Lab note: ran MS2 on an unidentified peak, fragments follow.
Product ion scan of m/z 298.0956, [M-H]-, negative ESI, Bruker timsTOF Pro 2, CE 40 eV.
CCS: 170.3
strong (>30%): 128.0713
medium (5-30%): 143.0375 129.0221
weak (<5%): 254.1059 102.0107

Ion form [M-H]-; neutral M computed as 298.0956 + 1.0073 = 299.1029.
Taking C13H18ClN3O3 from the 34 candidates at 10 ppm (-2.7 ppm error, RDBE 6).
Fragment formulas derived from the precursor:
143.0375 C6H8ClN2-, loss of C7H9NO3
129.0221 C5H6ClN2-, loss of C8H11NO3
128.0713 C6H10NO2-, loss of C7H7ClN2O
Fragment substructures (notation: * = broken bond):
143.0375 *Cn1nc(C)c(Cl)c1C
129.0221 *n1nc(C)c(Cl)c1C
128.0713 *N1CCCC(C(=O)O)C1
Pretty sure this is Cc1nn(CC(=O)N2CCCC(C(=O)O)C2)c(C)c1Cl - formula checks out as C13H18ClN3O3.
